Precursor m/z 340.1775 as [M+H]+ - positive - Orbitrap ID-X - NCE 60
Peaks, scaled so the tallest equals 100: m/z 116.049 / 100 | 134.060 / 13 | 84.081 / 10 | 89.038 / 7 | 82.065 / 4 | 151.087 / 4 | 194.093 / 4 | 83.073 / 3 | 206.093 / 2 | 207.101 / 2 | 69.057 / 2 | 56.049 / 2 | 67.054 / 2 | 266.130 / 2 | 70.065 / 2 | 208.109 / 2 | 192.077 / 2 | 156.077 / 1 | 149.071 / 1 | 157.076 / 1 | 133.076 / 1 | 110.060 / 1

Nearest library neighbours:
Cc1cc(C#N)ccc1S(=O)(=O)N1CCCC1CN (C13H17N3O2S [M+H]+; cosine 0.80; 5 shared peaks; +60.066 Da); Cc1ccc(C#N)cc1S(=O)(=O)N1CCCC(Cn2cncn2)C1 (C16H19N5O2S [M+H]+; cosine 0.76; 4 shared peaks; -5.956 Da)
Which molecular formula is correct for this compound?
C18H21N5O2
Elemental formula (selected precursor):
C18H22N5O2+
Give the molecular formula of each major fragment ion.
116.049 C8H6N+; 89.038 C7H5+; 84.081 C5H10N+
Telltale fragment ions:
84.081 = tetrahydropyridinium (piperidine type)
Chemotaxonomic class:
Benzenoids > Benzene and substituted derivatives > Benzonitriles
Enter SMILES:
Cn1c(=O)cc(N2CCCC(N)C2)n(Cc2ccccc2C#N)c1=O
What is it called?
Alogliptin
